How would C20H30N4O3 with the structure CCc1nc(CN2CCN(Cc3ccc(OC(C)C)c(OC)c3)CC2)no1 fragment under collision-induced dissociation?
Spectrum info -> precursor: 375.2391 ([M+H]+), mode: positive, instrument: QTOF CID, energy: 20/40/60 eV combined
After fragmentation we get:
94.0414 6 C4H4N3+
122.0367 12 C5H4N3O+
137.0602 100 C8H9O2+
179.1073 15 C11H15O2+
CCS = 202.7
